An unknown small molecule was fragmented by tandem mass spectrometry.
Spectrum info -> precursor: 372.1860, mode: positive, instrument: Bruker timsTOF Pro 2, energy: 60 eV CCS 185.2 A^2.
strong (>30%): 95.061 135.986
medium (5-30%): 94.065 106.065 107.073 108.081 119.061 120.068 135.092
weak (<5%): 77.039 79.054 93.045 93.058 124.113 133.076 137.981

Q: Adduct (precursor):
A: [M+H]+
Q: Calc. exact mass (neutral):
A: 371.1780
Q: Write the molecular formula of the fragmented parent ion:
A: C19H26N5OS+
Q: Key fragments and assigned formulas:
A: 135.986 C6H2NOS+; 135.092 C8H11N2+; 95.061 C5H7N2+
Q: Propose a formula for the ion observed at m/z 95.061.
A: C5H7N2+
Q: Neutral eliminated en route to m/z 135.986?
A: C13H24N4
Q: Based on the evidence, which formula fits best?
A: C19H25N5OS
Q: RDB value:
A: 10
Q: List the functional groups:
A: amide; tertiary amine; nitrile; piperidine; thiophene; pyrazole
Q: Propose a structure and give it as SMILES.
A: CCN1CCCC(CN(C)C(=O)c2sccc2C#N)C1c1cnn(C)c1
